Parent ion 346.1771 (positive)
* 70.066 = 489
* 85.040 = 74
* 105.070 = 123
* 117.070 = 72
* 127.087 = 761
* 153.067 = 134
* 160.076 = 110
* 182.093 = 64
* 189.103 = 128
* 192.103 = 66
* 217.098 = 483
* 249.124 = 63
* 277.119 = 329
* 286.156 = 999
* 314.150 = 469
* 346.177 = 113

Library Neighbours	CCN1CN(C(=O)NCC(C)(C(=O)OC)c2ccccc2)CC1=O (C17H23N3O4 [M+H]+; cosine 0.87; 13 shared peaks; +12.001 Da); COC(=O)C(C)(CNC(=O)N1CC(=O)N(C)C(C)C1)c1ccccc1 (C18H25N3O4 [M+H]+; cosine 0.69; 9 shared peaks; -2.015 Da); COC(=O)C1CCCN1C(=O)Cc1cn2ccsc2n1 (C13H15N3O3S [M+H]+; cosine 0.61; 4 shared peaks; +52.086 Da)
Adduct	[M+H]+
Candidate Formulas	C13H26F3N3O2S (+0.1 ppm), C18H23N3O4 (+2.8 ppm), C13H24ClN7O2 (+5.3 ppm); 48 CHNOPSFCl formulas within 10 ppm
Formula	C18H23N3O4
Fragments	314.150 C17H20N3O3+; 286.156 C16H20N3O2+; 217.098 C12H13N2O2+; 127.087 C6H11N2O+; 70.066 C4H8N+
Smiles	COC(=O)C(C)(CNC(=O)N1CC(=O)N(C2CC2)C1)c1ccccc1
Instrument	Bruker timsTOF Pro 2
Collision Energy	20/40/60 eV combined
Ccs	184.4
